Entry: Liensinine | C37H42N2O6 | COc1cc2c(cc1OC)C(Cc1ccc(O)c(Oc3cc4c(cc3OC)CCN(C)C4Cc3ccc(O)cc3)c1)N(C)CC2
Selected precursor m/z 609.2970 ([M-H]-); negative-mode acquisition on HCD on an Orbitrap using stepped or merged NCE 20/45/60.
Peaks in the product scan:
Big peaks, 30-100%: m/z 250.086 [C16H12NO2-] 282.113 [C17H16NO3-] 609.294 [C37H41N2O6-]
Mid-size peaks, 5-30%: m/z 106.042 [C7H6O-] 297.135
Small peaks, 0-5%: m/z 121.029 [C7H5O2-] 223.076 [C15H11O2-]
